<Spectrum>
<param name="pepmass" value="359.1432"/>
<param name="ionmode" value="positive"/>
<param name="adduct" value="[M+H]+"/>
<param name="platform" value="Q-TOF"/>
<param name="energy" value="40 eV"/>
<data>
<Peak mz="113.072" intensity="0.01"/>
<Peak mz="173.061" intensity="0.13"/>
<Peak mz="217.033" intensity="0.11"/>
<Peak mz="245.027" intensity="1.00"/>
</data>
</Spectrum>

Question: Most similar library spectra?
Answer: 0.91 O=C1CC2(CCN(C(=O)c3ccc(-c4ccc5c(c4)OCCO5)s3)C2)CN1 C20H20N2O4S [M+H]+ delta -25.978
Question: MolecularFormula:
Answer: C19H22N2O3S
Question: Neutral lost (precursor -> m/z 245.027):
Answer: C6H14N2
Question: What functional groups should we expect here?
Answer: amide, tertiary amine, benzene ring, thiophene
Question: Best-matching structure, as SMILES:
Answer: CN1CCCN(C(=O)c2ccc(-c3ccc4c(c3)OCCO4)s2)CC1
